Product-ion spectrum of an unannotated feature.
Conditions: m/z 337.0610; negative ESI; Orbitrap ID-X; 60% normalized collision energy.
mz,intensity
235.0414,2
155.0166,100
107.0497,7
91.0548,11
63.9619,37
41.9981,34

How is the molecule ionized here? [M-H]-. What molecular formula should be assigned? C13H14N4O5S. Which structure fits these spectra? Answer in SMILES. Cc1cc(S(=O)(=O)Nc2cnn(CC(N)=O)c2)ccc1C(=O)O.
